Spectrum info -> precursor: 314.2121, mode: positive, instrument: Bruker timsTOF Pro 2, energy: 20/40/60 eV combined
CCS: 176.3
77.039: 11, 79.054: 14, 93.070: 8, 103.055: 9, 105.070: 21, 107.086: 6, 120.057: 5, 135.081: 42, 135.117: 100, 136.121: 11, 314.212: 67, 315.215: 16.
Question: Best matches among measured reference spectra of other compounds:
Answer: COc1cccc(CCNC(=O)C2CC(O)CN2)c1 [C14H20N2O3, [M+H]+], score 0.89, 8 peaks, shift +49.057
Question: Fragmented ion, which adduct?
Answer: [M+H]+
Question: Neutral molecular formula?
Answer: C20H27NO2
Question: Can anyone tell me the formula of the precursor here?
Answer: C20H28NO2+
Question: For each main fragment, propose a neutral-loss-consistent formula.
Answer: 135.117 C10H15+, 135.081 C9H11O+, 107.086 C8H11+, 105.070 C8H9+, 103.055 C8H7+, 93.070 C7H9+, 79.054 C6H7+, 77.039 C6H5+
Question: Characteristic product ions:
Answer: 77.039 = phenyl
Question: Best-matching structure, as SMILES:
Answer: COc1ccc(CCNC(=O)C23CC4CC(CC(C4)C2)C3)cc1
